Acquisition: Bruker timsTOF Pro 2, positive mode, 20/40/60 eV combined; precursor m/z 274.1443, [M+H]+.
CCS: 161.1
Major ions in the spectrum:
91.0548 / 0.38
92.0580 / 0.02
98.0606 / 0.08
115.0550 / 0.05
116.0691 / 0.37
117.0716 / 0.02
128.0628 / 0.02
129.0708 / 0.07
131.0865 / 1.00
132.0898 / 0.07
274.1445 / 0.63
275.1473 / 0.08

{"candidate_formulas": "C16H19NO3 (+1.9 ppm), C10H20N5O2P (+5.7 ppm), C9H16FN7O2 (+7.6 ppm); 13 CHNOPSFCl formulas within 10 ppm", "formula": "C16H19NO3", "fragments": "131.0865 C10H11+; 129.0708 C10H9+; 115.0550 C9H7+; 98.0606 C5H8NO+; 91.0548 C7H7+", "smiles": "O=C(O)C1CCN(C(=O)C2CCCc3ccccc32)C1"}
